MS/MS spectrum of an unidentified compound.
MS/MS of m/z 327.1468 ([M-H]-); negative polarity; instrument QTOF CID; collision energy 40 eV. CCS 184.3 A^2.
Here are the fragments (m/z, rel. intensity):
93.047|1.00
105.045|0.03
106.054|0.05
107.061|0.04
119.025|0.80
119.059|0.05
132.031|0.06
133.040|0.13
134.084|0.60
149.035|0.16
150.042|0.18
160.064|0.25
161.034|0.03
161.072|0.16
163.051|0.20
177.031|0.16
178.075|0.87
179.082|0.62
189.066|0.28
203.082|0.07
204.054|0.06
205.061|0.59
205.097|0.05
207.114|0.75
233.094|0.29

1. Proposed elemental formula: C17H20N4O3
2. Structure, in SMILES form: c1ncncc1CC(=O)Nc1cc(C(=O)OCC)ccc1NCC
3. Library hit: ethyl 4-(ethylamino)-3-[2-(pyrimidin-5-yl)acetamido]benzoate
